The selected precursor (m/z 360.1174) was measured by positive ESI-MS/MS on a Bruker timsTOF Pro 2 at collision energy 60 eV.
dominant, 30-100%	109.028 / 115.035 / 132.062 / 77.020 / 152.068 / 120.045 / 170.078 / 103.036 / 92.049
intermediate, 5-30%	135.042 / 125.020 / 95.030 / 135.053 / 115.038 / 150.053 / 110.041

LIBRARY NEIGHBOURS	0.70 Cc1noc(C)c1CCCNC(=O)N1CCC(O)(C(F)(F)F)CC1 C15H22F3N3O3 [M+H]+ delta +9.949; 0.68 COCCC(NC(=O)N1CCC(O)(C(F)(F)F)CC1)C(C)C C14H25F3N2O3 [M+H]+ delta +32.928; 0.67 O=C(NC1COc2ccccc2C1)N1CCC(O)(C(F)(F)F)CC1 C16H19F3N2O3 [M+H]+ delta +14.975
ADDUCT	[M+H]+
FORMULA	C15H16F3N3O4
SMILES	C1CC(O)(C(F)(F)F)CCN1C(=O)Nc1cc(-c2ccoc2C)on1
NAME	4-hydroxy-N-[5-(2-methylfuran-3-yl)-1,2-oxazol-3-yl]-4-(trifluoromethyl)piperidine-1-carboxamide
